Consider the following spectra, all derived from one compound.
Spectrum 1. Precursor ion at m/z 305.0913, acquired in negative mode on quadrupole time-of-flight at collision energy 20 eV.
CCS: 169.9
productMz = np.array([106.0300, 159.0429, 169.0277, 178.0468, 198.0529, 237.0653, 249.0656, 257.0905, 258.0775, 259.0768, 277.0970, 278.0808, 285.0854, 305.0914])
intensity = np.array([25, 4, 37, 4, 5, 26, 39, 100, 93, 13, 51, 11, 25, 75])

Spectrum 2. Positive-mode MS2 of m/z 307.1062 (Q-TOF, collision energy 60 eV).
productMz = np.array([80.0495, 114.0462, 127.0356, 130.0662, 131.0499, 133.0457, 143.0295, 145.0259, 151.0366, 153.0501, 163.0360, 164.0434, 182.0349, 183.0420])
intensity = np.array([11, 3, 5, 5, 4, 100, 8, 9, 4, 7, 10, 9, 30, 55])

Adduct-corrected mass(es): 306.0986 from 305.0913 as [M-H]-, 306.0989 from 307.1062 as [M+H]+.
- Formula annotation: C16H13F3N2O
- Which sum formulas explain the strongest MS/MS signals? from the [M+H]+ precursor, 183.0420 C10H6F3+, 182.0349 C10H5F3+, 164.0434 C10H6F2+, 145.0259 C7H4F3+, 80.0495 C5H6N+
- What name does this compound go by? 2-(1-cyanocyclopropyl)-N-{3-[4-(trifluoromethyl)phenyl]prop-2-yn-1-yl}acetamide
- Structural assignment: N#CC1(CC(=O)NCC#Cc2ccc(C(F)(F)F)cc2)CC1
